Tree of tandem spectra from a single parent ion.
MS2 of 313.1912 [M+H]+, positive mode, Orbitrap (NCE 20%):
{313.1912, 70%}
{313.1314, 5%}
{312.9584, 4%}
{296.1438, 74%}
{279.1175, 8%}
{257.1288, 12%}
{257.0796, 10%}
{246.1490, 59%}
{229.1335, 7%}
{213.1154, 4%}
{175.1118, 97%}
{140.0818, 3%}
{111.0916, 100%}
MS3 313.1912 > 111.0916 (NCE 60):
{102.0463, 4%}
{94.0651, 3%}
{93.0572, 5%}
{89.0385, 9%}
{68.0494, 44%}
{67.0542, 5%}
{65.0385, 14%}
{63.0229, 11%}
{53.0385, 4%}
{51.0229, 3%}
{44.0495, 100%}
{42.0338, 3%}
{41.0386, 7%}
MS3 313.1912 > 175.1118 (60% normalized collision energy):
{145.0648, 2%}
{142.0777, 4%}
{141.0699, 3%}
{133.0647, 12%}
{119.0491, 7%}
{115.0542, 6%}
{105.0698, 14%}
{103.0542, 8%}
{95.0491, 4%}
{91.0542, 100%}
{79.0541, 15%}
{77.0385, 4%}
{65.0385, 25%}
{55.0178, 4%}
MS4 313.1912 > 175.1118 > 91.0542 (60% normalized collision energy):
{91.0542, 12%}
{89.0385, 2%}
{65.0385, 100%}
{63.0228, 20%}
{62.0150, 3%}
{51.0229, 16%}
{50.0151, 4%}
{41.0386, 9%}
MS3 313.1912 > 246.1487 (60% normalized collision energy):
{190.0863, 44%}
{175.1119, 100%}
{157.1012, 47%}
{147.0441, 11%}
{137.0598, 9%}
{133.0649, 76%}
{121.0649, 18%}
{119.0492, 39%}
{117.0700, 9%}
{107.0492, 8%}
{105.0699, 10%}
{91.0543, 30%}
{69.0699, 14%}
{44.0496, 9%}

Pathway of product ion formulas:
C19H25N2O2+ -(C13H14O2)-> C6H11N2+
C19H25N2O2+ -(C7H10N2O)-> C12H15O+ -(C5H8O)-> C7H7+
C19H25N2O2+ -(C4H5N)-> C15H20NO2+
{"formula": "C19H24N2O2", "smiles": "CC1(C)CCc2cc(CC(=O)NCCn3cccc3)ccc2O1", "name": "2-(2,2-dimethyl-3,4-dihydro-2H-chromen-6-yl)-N-[2-(1H-pyrrol-1-yl)ethyl]acetamide"}
